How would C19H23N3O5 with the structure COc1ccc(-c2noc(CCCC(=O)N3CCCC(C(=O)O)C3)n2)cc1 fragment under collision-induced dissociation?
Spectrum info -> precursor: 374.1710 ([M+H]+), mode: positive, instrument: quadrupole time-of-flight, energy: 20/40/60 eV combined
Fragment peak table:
84.0813/13[C5H10N+] 112.0762/8[C6H10NO+] 128.0712/8[C6H10NO2+] 130.0869/4[C6H12NO2+] 149.0721/3[C8H9N2O+] 198.1137/91[C10H16NO3+] 203.0822/3[C11H11N2O2+] 226.1083/100 245.0931/5[C13H13N2O3+] 374.1721/12[C19H24N3O5+]
CCS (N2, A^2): 188.5
